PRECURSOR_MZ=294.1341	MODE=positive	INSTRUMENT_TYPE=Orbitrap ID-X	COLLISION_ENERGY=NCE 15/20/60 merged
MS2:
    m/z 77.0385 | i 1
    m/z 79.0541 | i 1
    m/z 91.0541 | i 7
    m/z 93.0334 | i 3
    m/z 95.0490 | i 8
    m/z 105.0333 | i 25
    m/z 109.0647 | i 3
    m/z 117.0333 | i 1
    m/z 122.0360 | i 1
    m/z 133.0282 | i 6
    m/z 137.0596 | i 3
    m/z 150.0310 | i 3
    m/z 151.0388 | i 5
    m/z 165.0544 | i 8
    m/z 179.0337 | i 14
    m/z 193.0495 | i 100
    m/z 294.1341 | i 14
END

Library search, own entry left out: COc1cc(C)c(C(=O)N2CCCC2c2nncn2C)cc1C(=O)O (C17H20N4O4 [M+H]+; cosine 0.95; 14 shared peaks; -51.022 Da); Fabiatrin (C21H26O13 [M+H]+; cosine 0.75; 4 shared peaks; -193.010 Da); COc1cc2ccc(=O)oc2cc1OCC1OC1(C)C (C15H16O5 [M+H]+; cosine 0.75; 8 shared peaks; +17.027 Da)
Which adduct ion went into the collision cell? [M+H]+
MONOISOTOPIC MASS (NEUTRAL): 293.1263
Q: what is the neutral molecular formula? C15H19NO5
Molecular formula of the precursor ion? C15H20NO5+
Substructures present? carboxylic acid; amide; methoxy; benzene ring
SMILES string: COc1cc(C)c(C(=O)NCC2CCCO2)cc1C(=O)O
Common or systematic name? 2-methoxy-4-methyl-5-{[(oxolan-2-yl)methyl]carbamoyl}benzoic acid
